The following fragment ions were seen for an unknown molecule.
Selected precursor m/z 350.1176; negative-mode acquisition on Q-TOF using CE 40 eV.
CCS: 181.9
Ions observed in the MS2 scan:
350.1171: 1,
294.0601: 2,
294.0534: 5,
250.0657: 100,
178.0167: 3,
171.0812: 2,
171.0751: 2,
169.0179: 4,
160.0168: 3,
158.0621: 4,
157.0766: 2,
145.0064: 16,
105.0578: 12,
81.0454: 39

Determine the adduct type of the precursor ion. [M-H]-. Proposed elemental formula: C16H21N3O4S. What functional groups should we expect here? ester; aniline nitrogen; sulfonamide; benzene ring; pyrazole. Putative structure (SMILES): Cc1cccc(C(=O)OC(C)(C)C)c1NS(=O)(=O)c1ccn(C)n1.
